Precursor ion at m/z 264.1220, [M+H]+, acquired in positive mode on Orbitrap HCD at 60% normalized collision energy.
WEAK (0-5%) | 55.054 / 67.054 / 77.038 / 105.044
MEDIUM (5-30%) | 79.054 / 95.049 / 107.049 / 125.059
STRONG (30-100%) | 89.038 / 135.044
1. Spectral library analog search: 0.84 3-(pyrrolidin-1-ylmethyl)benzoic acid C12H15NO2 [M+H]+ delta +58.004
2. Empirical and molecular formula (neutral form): C14H17NO4
3. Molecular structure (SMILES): O=C(NCC1(C(=O)O)CCC1)c1ccc(CO)cc1
